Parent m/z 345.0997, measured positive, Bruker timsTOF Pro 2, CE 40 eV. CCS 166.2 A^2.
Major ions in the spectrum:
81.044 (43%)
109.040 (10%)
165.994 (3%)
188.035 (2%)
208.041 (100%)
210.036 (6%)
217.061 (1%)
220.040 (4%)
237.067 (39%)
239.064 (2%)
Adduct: [M+H]+. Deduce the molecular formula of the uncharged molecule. C14H15F3N4OS. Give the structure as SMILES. c1sc(C2CCCN(C(=O)Cc3ccn[nH]3)C2)nc1C(F)(F)F.
